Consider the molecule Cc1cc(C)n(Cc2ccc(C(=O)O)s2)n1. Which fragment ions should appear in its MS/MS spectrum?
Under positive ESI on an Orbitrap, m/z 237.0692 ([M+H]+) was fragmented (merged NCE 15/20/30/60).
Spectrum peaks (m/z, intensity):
BEGIN PEAKS
44.9792 / 3
53.0383 / 4
85.0103 / 5 = C4H5S+
97.0104 / 12 = C5H5S+
113.0053 / 18 = C5H5OS+
141.0002 / 100 = C6H5O2S+
237.0691 / 10 = C11H13N2O2S+
END PEAKS
